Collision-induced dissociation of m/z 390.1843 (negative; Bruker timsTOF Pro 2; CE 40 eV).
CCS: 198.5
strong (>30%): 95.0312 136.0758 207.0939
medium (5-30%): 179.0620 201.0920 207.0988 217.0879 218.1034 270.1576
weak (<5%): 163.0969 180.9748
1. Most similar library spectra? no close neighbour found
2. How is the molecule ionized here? [M+HCOO]-
3. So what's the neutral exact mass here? 345.1853
4. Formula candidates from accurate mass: C19H24FN3O2 (+2.4 ppm), C9H25F2N9OS (-2.9 ppm), C24H24FN (-9.2 ppm); 39 CHNOPSFCl formulas within 10 ppm
5. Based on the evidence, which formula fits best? C19H24FN3O2
6. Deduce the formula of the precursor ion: C20H25FN3O4-
7. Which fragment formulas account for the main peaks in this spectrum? 207.0939 C11H12FN2O-; 136.0758 C8H10NO-; 95.0312 C6H4F-
8. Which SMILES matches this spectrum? CC1CC1N1CC(NC(=O)NC2(c3cccc(F)c3)CCC2)CC1=O
